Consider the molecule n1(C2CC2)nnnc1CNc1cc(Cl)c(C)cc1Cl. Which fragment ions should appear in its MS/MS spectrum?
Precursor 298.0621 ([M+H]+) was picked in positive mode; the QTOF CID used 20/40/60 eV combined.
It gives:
89.0391 82 C7H5+
99.0000 27
111.0669 53 C4H7N4+
116.0500 32 C8H6N+
117.0575 28 C8H7N+
125.0156 141 C7H6Cl+
152.0266 44 C8H7ClN+
153.0331 37 C8H8ClN+
188.0035 999 C8H8Cl2N+
CCS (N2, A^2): 227.9
